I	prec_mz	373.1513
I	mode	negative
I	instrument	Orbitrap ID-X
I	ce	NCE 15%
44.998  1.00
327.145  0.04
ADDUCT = [M+HCOO]-
NEUTRAL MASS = 328.1535
FORMULA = C17H20N4O3
NEUTRAL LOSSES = CH2O2 (formic acid from the adduct) to 327.145
SMILES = Cn1nc(CNC(=O)Nc2ccc3c(c2)OCO3)c2c1CCCC2
